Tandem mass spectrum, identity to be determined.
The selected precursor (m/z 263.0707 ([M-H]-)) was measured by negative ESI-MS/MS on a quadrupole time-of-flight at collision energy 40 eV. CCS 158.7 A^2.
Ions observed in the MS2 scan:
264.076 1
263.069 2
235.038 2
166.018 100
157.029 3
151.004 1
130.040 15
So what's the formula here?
C12H13ClN4O
Structure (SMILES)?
c1(Cl)cccc2c(NC(=O)C3CCCN3)n[nH]c12
